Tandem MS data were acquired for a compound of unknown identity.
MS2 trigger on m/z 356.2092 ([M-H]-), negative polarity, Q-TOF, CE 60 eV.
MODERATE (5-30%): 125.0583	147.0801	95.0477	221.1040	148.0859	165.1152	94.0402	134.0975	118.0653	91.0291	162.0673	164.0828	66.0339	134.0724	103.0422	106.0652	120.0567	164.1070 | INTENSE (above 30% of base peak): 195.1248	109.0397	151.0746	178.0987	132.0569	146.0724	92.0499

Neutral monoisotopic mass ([M-H]-): 356.2092 + 1.0073 = 357.2165 Da
Accurate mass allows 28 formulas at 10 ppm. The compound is C19H27N5O2 (0.0 ppm, 9 rings plus double bonds).
Fragment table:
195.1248 C9H15N4O-, loss of C10H11NO
178.0987 C9H12N3O-, loss of C10H14N2O
147.0801 C10H11O-, loss of C9H15N5O
146.0724 C8H8N3-, loss of C11H18N2O2
132.0569 C7H6N3-, loss of C12H20N2O2
109.0397 C5H5N2O-, loss of C14H21N3O
92.0499 C6H6N-, loss of C13H20N4O2
Explained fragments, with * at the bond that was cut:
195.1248 *N1CCCCC1c1nc(COC)n[nH]1
178.0987 *CCCCC(*)c1nc(COC)n[nH]1
The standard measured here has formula C19H27N5O2 and structure C1CCC(n2cccc2C(=O)N2CCCCC2c2nc(COC)n[nH]2)C1.
